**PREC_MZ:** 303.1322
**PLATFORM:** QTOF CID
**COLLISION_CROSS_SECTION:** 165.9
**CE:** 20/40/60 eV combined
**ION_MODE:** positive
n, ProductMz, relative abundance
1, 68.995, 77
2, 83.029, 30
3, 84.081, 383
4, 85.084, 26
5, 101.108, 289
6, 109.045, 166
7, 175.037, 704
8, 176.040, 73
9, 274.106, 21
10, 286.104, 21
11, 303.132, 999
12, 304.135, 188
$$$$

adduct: [M+H]+
formula: C14H17F3N2O2
smiles: NCC1CCN(C(=O)Cc2ccc(OC(F)(F)F)cc2)C1
